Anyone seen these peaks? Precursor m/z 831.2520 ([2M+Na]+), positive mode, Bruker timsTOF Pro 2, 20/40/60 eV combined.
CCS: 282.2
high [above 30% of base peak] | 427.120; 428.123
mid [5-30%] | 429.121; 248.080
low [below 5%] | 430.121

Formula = C22H20N4O2S
Precursor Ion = C44H40N8NaO4S2+
Smiles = CN(C(=O)CSc1nnc(-c2ccco2)n1Cc1ccccc1)c1ccccc1
Name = 2-{[4-benzyl-5-(furan-2-yl)-4H-1,2,4-triazol-3-yl]sulfanyl}-N-methyl-N-phenylacetamide
